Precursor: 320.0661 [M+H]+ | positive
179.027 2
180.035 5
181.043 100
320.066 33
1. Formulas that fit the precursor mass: C9H19ClNO7P (+0.2 ppm), C15H11F2N3OS (-0.8 ppm), C12H18ClN3OS2 (+2.6 ppm), C10H20ClFNO3PS (+4.4 ppm); 38 CHNOPSFCl formulas within 5 ppm
2. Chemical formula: C15H11F2N3OS
3. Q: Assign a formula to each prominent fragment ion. 181.043 C8H9N2OS+; 180.035 C8H8N2OS+
4. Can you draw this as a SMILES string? c1ccc(F)c(C=Nn2cnc3sc(C)c(C)c3c2=O)c1F
5. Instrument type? Orbitrap ID-X
6. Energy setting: NCE 20%
